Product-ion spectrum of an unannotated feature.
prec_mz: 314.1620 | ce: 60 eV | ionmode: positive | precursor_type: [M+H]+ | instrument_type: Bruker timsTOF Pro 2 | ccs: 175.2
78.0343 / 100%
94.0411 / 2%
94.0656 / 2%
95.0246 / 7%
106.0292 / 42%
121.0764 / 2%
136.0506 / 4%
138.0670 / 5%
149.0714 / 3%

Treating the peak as [M+H]+ leaves a neutral of 314.1620 - 1.0073 = 313.1547 Da.
27 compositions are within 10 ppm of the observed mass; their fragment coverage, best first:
C13H20FN5O3 -0.9 ppm, 100%
C16H19N5O2 +2.7 ppm, 100%
C11H20ClN9 +5.4 ppm, 100%
Product-ion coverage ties C16H19N5O2 with C11H20ClN9; formula assigned as C16H19N5O2 (+2.7 ppm, RDBE 10).
Fragment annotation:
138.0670 C6H8N3O+, loss of C10H12N2O
136.0506 C6H6N3O+, loss of C10H14N2O
106.0292 C6H4NO+, loss of C10H16N4O
95.0246 C4H3N2O+, loss of C12H17N3O
78.0343 C5H4N+, loss of C11H16N4O2
Assign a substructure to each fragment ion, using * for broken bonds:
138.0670 *N(*)c1nccc(OCC)n1
136.0506 *N(*)c1nccc(OCC)n1
106.0292 *C(=O)c1ccncc1
95.0246 *Oc1ccnc(*)n1
This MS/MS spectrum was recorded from CCOc1ccnc(N2CCN(C(=O)c3ccncc3)CC2)n1, which has the formula C16H19N5O2.
Similar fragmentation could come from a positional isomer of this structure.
